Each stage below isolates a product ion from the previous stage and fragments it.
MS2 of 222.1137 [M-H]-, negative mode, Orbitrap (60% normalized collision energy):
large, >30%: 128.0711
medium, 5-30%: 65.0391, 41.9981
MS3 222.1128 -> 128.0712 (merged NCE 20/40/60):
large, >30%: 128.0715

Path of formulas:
C12H16NO3- -(C6H6O)-> C6H10NO2-
Formula: C12H17NO3
Smiles: O=C(NC1(C(=O)O)CCCC1)C1CC=CC1
